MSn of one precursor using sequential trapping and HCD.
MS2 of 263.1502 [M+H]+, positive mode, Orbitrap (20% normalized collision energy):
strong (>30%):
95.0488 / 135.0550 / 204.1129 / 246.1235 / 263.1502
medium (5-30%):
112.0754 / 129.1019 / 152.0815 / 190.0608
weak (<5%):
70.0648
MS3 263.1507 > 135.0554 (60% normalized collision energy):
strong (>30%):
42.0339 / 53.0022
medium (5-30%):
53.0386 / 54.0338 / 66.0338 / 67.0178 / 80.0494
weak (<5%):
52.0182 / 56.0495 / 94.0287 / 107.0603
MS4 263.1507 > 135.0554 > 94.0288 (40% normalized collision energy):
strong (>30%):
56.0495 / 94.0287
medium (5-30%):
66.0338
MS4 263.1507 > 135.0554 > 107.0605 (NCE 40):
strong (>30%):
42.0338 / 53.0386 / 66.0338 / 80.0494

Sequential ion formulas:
C13H19N4O2+ -(C6H12N2O)-> C7H7N2O+ -(C2H3N)-> C5H4NO+
C13H19N4O2+ -(C6H12N2O)-> C7H7N2O+ -(CO)-> C6H7N2+
Q: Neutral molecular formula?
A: C13H18N4O2
Q: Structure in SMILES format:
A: C1(CC(N)=O)(NC(=O)c2cnc(C)nc2C)CCC1
